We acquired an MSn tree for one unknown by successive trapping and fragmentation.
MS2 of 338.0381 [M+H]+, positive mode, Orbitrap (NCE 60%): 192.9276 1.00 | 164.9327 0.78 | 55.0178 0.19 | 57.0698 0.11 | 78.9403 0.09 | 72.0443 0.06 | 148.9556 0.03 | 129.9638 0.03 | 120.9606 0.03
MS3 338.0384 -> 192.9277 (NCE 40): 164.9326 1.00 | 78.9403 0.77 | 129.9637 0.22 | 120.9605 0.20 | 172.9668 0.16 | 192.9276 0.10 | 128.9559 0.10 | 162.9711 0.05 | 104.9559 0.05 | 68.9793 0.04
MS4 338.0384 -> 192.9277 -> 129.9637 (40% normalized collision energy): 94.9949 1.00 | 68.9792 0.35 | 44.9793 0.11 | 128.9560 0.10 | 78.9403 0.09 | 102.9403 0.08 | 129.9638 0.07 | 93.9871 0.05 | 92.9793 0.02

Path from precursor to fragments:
C13H18Cl2NO3S+ -(C7H15NO2)-> C6H3Cl2OS+ -(CClO)-> C5H3ClS+
Q: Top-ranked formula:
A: C13H17Cl2NO3S
Q: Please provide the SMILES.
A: CC(C)(C)NC(=O)CCS(=O)(=O)c1cc(Cl)ccc1Cl
